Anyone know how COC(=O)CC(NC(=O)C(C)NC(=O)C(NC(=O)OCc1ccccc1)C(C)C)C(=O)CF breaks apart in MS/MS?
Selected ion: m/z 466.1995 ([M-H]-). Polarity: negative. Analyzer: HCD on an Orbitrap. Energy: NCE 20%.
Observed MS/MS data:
338.1342 999
212.1034 494
358.1402 466
142.0507 347
306.1080 145
110.0245 108
312.1545 67
168.0299 60
320.1233 58
326.1145 35
